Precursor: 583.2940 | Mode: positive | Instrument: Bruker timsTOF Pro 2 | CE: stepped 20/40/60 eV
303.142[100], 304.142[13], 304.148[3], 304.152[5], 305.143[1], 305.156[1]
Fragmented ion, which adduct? [2M+Na]+. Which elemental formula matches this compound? C13H20N4O3. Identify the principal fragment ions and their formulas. 303.142 C13H20N4NaO3+.
